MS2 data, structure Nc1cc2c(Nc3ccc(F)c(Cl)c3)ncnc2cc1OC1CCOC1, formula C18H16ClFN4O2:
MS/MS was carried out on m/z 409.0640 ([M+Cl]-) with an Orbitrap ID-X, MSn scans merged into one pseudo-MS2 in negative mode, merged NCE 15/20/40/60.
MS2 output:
over 30%	301.029 [C14H7ClFN4O-]; 302.037; 373.087 [C18H15ClFN4O2-]
5 to 30%	265.053 [C14H6FN4O-]; 266.061
up to 5%	237.058 [C13H6FN4-]; 245.047 [C14H5N4O-]; 303.045 [C14H9ClFN4O-]
